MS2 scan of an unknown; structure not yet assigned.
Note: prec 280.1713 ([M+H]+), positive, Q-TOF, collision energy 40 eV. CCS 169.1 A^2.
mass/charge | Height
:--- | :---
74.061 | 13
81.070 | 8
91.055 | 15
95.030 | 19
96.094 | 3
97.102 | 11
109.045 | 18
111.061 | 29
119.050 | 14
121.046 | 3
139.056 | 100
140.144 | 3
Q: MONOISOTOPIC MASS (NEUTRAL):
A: 279.1635
Q: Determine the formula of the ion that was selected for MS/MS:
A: C16H23FNO2+
Q: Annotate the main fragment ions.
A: 139.056 C8H8FO+; 119.050 C8H7O+; 111.061 C7H8F+; 109.045 C7H6F+; 97.102 C7H13+; 95.030 C6H4F+; 91.055 C7H7+; 74.061 C3H8NO+
Q: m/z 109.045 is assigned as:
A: C7H6F+
Q: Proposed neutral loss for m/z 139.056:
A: C8H15NO
Q: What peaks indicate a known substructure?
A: 109.045 = fluorobenzyl
Q: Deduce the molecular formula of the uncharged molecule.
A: C16H22FNO2
Q: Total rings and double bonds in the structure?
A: 6
Q: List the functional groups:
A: amide, benzene ring, aryl fluoride
Q: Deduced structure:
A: CC(Oc1ccc(F)cc1)C(=O)NC1CCCCC1C
